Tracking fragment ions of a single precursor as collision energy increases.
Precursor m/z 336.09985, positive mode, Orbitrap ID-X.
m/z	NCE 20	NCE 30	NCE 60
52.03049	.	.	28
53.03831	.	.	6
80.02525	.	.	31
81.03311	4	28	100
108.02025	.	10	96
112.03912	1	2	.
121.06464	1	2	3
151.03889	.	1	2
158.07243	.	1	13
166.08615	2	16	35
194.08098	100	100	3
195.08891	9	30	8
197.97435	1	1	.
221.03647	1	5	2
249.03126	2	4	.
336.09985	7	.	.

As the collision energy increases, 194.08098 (C10H12NO3+) gives way to 81.03311 (C5H5O+) as the dominant ion.
Adduct	[M+H]+
Fragments	195.08891 C10H13NO3+; 194.08098 C10H12NO3+; 166.08615 C9H12NO2+; 81.03311 C5H5O+; 52.03049 C4H4+
Formula	C17H18ClNO4
Smiles	c1(Cl)ccc(OCc2ccc(C(=O)N3CCOCC3)o2)cc1C
